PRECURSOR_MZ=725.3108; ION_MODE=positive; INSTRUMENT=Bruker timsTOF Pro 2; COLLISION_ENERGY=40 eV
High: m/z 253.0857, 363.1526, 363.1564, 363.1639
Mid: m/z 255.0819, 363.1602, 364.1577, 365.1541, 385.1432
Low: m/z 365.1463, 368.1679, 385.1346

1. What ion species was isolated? [2M+H]+
2. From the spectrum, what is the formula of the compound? C15H26N2O6S
3. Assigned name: 2-{N-[(4-cyclohexanecarbonylmorpholin-2-yl)methyl]methanesulfonamido}acetic acid
4. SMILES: CS(=O)(=O)N(CC(=O)O)CC1CN(C(=O)C2CCCCC2)CCO1
